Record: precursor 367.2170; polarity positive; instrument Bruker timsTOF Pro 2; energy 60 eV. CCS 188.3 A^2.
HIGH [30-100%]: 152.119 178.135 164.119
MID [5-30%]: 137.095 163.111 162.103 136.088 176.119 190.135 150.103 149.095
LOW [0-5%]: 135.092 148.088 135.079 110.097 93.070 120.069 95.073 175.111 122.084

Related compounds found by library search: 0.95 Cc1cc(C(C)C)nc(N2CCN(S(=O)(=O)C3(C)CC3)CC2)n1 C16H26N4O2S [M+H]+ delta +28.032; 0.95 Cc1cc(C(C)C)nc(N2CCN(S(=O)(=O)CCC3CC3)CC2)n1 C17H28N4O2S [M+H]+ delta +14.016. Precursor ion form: [M+H]+. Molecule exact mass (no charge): 366.2089. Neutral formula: C18H30N4O2S. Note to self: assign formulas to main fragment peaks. 178.135 C10H16N3+, 164.119 C9H14N3+, 162.103 C9H12N3+, 152.119 C8H14N3+, 136.088 C7H10N3+. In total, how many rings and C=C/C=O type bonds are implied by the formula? 6. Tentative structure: c1c(C)nc(N2CCN(S(=O)(=O)CC3CCCC3)CC2)nc1C(C)C.
